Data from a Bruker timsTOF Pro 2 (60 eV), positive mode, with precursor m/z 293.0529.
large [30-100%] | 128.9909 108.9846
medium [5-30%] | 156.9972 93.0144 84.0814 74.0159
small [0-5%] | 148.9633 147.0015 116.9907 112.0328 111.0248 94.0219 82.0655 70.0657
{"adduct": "[M+H]+", "neutral_mass": "292.0449", "precursor_ion": "C11H15ClFN2O2S+", "fragments": "128.9909 C6H3ClF+; 94.0219 C6H3F+; 93.0144 C6H2F+; 84.0814 C5H10N+; 82.0655 C5H8N+", "formula": "C11H14ClFN2O2S", "rdbe": "5", "smiles": "NCC1CCCN1S(=O)(=O)c1cc(F)ccc1Cl"}
